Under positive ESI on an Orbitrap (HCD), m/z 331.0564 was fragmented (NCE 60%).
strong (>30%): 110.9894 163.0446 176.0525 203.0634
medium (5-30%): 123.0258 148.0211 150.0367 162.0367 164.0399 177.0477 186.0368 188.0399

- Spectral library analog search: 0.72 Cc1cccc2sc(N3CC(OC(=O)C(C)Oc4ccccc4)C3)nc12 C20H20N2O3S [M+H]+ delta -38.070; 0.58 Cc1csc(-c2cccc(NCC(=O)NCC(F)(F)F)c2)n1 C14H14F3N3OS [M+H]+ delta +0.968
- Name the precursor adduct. [M+H]+
- Based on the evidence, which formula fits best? C16H14N2O2S2
- Assigned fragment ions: 203.0634 C11H11N2S+; 186.0368 C11H8NS+; 176.0525 C10H10NS+; 164.0399 C8H8N2S+; 150.0367 C8H8NS+; 148.0211 C8H6NS+; 123.0258 C7H7S+; 110.9894 C5H3OS+
- Neutral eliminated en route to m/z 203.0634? C5H4O2S
- Give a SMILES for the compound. c12cccc(C)c1nc(N1CC(OC(=O)c3ccsc3)C1)s2
